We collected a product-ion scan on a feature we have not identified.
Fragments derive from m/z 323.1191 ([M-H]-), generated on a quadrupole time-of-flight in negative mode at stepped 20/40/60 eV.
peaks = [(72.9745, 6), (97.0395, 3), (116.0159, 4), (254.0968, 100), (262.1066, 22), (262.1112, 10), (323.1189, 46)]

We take [M-H]-, so the intact neutral weighs 323.1191 + 1.0073 = 324.1264 Da.
Q: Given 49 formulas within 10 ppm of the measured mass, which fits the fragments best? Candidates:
C11H21FN4O4S -1.2 ppm, 100%
C14H20N4O3S +2.4 ppm, 100%
C12H25N2O4PS -2.7 ppm, 100%
Tied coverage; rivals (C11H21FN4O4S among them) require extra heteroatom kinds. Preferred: C14H20N4O3S, +2.4 ppm, RDBE 7.
Which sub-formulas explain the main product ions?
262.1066 C12H14N4O3-, loss of C2H5S
254.0968 C11H16N3O2S-, loss of C3H3NO
116.0159 C4H6NOS-, loss of C10H13N3O2
72.9745 C2HOS-, loss of C12H18N4O2
Formula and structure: C14H20N4O3S; CCn1ccnc1C1OCCC1NC(=O)CN1CSCC1=O
